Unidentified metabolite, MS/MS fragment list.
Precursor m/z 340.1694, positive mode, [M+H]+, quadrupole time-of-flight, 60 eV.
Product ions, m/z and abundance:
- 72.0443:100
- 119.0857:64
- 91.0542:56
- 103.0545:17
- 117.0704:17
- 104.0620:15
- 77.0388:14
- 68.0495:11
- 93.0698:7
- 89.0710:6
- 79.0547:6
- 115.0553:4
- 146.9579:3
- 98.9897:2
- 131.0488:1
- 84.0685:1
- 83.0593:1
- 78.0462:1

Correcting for [M+H]+, the parent compound comes out at 340.1694 - 1.0073 = 339.1621 Da.
Accurate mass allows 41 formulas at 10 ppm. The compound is C16H25N3O3S (+1.4 ppm, 6 rings plus double bonds).
Formulas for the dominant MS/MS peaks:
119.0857 C9H11+, loss of C7H15N3O3S
117.0704 C9H9+, loss of C7H17N3O3S
104.0620 C8H8+, loss of C8H18N3O3S
103.0545 C8H7+, loss of C8H19N3O3S
89.0710 C3H9N2O+, loss of C13H17NO2S
77.0388 C6H5+, loss of C10H21N3O3S; phenyl
72.0443 C3H6NO+, loss of C13H20N2O2S
68.0495 C4H6N+, loss of C12H20N2O3S
Explained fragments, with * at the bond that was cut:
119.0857 *c1c(C)cc(C)cc1C
117.0704 *c1c(C)cc(C)cc1C
89.0710 *N(*)C(=O)N(C)C
72.0443 *C(=O)N(C)C
Here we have N,N-dimethyl-4-(2,4,6-trimethylbenzenesulfonyl)piperazine-1-carboxamide, C16H25N3O3S, whose SMILES is Cc1cc(C)c(S(=O)(=O)N2CCN(C(=O)N(C)C)CC2)c(C)c1.
